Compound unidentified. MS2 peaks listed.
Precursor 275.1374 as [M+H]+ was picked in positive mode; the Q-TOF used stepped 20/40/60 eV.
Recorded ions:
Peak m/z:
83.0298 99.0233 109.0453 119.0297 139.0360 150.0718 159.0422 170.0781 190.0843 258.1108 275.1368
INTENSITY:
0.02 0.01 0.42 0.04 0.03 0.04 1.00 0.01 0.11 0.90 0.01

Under [M+H]+, neutral M equals 275.1374 - 1.0073 = 274.1301 Da.
20 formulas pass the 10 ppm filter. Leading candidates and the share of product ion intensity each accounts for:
C13H17F3N2O +3.0 ppm, 98%
C11H14N8O +3.9 ppm, 80%
C7H19FN4O6 +4.6 ppm, 75%
C10H18N4O5 +8.8 ppm, 79%
C8H20F2N4O2S +9.6 ppm, 80%
The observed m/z 109.0453 matches C7H6F+, which is contained in C13H17F3N2O and absent from C11H14N8O.
C13H17F3N2O accounts for the largest share of fragment intensity and is selected (+3.0 ppm, RDBE 5).
How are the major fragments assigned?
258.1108 C13H15F3NO+, loss of ammonia (H3N)
190.0843 C9H11F3N+, loss of C4H7NO
159.0422 C8H6F3+, loss of C5H12N2O
150.0718 C9H9FN+, loss of C4H9F2NO
119.0297 C8H4F+, loss of C5H14F2N2O
109.0453 C7H6F+, loss of C6H12F2N2O
Annotated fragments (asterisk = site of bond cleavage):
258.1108 *CCCC(=O)N(C)Cc1ccccc1C(F)(F)F
190.0843 *N(C)Cc1ccccc1C(F)(F)F
159.0422 *Cc1ccccc1C(F)(F)F
In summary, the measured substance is CN(Cc1ccccc1C(F)(F)F)C(=O)CCCN, of composition C13H17F3N2O.
